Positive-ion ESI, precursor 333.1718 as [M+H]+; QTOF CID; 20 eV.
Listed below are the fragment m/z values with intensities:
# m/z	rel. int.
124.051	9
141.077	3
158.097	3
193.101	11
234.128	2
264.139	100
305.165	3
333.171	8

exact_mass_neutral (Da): 332.1637
Based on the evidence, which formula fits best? C20H20N4O
Main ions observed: 264.139 C18H18NO+, 193.101 C15H13+, 124.051 C5H6N3O+
Detected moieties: amide; benzene ring
Putative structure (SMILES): c1ccccc1C1c2ccccc2CCN1C(=O)CCn1ccnn1
